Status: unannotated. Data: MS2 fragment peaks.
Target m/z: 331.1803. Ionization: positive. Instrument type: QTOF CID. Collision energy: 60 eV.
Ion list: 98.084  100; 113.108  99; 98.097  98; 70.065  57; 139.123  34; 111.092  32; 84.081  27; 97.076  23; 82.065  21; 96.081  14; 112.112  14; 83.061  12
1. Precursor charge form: [M+H]+
2. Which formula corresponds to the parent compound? C14H26N4O3S
3. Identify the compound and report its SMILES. Cc1cnn(C)c1S(=O)(=O)N1CCN(CC(C)(C)O)CC1C
